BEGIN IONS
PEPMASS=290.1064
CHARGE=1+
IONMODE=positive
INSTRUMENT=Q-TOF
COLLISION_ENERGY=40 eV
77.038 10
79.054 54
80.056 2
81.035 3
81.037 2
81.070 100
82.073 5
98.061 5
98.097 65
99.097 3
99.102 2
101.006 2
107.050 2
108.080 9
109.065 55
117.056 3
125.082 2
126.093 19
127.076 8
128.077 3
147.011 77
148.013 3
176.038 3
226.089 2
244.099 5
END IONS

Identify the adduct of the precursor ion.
[M+H]+
Formula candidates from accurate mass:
C10H13F2N5O3 (+1.7 ppm), C8H15F4N5S (+2.4 ppm), C12H19NO5S (+2.5 ppm), C18H12FN3 (-8.3 ppm); 32 CHNOPSFCl formulas within 10 ppm
Elemental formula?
C12H19NO5S
Top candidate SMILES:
O=C(O)C(CNC(=O)C1CCCS1(=O)=O)CC1CC1
